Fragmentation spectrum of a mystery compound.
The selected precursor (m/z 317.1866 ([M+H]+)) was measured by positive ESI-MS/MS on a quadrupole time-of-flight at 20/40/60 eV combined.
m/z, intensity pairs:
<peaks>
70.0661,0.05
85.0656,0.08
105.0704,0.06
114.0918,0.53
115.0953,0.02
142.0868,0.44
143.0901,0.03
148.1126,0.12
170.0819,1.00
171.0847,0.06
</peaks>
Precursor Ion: C18H25N2O3+
Fragments: 170.0819 C8H12NO3+; 148.1126 C10H14N+; 142.0868 C7H12NO2+; 114.0918 C6H12NO+; 105.0704 C8H9+; 85.0656 C5H9O+; 70.0661 C4H8N+
Formula: C18H24N2O3
Rdbe: 8
Smiles: O=C(CN1CCCCC(O)C1=O)N1CCCc2ccccc2C1
